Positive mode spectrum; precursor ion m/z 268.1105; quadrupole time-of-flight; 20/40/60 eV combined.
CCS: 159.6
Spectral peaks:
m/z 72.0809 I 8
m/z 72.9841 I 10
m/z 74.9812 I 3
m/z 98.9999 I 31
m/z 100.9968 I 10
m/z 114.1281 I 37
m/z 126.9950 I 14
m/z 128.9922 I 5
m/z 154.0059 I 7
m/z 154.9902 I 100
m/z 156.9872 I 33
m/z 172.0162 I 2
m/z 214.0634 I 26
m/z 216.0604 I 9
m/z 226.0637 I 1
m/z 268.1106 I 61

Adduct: [M+H]+
Neutral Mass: 267.1026
Precursor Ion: C14H19ClNO2+
Fragments: 154.9902 C7H4ClO2+, 114.1281 C7H16N+, 98.9999 C5H4Cl+
Formula: C14H18ClNO2
Rdbe: 6
Groups: amide, phenol, benzene ring, aryl chloride
Smiles: CCCN(CC1CC1)C(=O)c1ccc(Cl)cc1O
